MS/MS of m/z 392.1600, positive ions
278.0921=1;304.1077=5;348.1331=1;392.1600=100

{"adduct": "[M+H]+", "candidate_formulas": "C15H31Cl2NO6 (-0.3 ppm), C10H21F4N9OS (+0.3 ppm), C22H21N3O4 (-1.2 ppm); 56 CHNOPSFCl formulas within 5 ppm", "formula": "C22H21N3O4", "class": "Benzodiazines", "name": "Icotinib", "smiles": "C#Cc1cccc(Nc2ncnc3cc4c(cc23)OCCOCCOCCO4)c1", "instrument": "Orbitrap ID-X", "collision_energy": "20% (normalized)"}
